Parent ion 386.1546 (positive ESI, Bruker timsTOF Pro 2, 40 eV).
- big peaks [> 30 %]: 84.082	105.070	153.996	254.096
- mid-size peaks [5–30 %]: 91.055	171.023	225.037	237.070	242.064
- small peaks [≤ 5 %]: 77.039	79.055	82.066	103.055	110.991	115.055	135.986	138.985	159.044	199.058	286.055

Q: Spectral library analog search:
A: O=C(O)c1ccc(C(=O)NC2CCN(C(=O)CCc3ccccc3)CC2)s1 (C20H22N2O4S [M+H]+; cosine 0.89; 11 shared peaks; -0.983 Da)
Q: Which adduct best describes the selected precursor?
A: [M+H]+
Q: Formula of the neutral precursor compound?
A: C20H23N3O3S
Q: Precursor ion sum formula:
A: C20H24N3O3S+
Q: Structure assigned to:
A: N2-[1-(3-phenylpropanoyl)piperidin-4-yl]thiophene-2,4-dicarboxamide
Q: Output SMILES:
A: NC(=O)c1csc(C(=O)NC2CCN(C(=O)CCc3ccccc3)CC2)c1
